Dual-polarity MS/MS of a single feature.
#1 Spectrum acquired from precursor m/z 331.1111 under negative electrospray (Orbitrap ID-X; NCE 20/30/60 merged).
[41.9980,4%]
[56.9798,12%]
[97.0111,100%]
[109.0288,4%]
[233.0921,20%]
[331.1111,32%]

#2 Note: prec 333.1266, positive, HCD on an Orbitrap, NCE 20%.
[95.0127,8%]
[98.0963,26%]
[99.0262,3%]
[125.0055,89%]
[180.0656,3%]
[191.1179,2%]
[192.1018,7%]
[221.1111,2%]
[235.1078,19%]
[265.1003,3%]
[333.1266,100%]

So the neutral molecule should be 332.1184 from 331.1111 as [M-H]-, 332.1193 from 333.1266 as [M+H]+.
{"formula": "C17H20N2O3S", "fragments": "from the [M-H]- precursor, 233.0921 C12H13N2O3-; 109.0288 C6H5O2-; 97.0111 C5H5S-; 41.9980 CNO-", "smiles": "Cc1csc(C(=O)NCC2CCN(C(=O)c3ccoc3)CC2)c1"}
